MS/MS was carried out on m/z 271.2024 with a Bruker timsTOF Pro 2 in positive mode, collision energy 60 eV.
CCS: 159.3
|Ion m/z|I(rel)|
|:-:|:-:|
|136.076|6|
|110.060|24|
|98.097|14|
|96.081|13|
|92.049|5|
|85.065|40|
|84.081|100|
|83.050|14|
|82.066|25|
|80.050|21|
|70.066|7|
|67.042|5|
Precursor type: [M+H]+
Formula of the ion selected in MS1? C14H27N2O3+
Marker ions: 84.081 = tetrahydropyridinium (piperidine type)
Which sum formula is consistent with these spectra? C14H26N2O3
Structure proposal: CCOC1CCCN(C(=O)C2(OC)CCNCC2)C1
